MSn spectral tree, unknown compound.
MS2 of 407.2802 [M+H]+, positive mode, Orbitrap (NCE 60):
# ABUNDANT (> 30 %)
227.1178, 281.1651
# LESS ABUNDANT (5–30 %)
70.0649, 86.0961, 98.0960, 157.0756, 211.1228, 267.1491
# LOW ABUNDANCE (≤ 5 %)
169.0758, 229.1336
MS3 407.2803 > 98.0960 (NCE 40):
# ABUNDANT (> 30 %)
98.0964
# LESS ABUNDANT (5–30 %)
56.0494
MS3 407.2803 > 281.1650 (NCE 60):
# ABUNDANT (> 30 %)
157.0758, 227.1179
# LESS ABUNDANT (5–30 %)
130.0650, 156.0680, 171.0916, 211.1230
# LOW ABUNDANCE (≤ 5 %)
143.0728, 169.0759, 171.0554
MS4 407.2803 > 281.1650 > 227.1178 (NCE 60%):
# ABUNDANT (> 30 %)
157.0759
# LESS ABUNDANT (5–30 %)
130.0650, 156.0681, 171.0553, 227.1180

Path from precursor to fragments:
C25H35N4O+ -(C19H23N3O)-> C6H12N+
C25H35N4O+ -(C7H14N2)-> C18H21N2O+ -(C4H6)-> C14H15N2O+
1. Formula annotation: C25H34N4O
2. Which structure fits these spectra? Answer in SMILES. CC(C)N1CCN(CC#CCOC2CCN(c3ccnc4ccccc34)CC2)CC1
